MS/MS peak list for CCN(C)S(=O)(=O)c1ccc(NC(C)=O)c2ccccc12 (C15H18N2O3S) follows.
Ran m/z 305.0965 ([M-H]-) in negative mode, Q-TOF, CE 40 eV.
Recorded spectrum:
141.0585 56
165.0587 55
168.0455 386 <C11H6NO->
183.0690 1000 <C12H9NO->
184.0403 242
199.0638 160
